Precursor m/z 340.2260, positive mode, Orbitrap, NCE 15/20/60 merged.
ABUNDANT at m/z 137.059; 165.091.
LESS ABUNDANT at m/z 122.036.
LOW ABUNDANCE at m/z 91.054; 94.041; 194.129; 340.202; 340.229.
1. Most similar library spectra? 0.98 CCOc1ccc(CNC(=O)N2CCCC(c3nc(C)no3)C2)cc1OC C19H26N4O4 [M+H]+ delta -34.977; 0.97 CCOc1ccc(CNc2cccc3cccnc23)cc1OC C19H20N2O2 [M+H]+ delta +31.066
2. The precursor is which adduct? [M+H]+
3. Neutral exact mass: 339.2198
4. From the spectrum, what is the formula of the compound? C22H29NO2
5. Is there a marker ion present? 91.054 = benzyl/tropylium
6. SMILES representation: c1(C2(CNCc3ccc(OCC)c(OC)c3)CCCC2)ccccc1
